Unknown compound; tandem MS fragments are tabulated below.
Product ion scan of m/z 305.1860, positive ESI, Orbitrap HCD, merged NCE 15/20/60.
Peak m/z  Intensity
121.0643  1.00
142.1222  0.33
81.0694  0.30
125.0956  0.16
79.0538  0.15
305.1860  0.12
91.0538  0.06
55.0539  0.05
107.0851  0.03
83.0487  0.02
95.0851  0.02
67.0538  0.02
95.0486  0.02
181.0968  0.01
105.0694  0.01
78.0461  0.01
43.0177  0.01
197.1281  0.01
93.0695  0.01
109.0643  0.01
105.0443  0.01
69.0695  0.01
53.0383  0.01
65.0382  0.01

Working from [M+H]+: M = 305.1860 - 1.0073 = 304.1787 Da.
7 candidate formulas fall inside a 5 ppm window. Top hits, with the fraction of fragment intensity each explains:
C17H24N2O3 +0.1 ppm, 100%
C10H24N8OS -2.2 ppm, 100%
C12H25ClN6O +2.9 ppm, 52%
C11H25N6O2P +3.5 ppm, 100%
Rather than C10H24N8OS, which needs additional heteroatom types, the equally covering C17H24N2O3 is selected (+0.1 ppm, RDBE 7).
Interpretation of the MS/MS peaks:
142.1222 C8H16NO+, loss of C9H9NO2
125.0956 C8H13O+, loss of C9H12N2O2
121.0643 C8H9O+, loss of C9H16N2O2; methoxybenzyl
91.0538 C7H7+, loss of C10H18N2O3; benzyl/tropylium
81.0694 C6H9+, loss of C11H16N2O3
79.0538 C6H7+, loss of C11H18N2O3
55.0539 C4H7+, loss of C13H18N2O3
Portions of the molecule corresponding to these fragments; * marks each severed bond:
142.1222 *NC1CCC12CCOCC2
125.0956 *C1CCC12CCOCC2
121.0643 *Cc1ccc(OC)cc1
91.0538 *Cc1ccc(*)cc1
Assigned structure COc1ccc(CNC(=O)NC2CCC23CCOCC3)cc1; molecular formula C17H24N2O3.
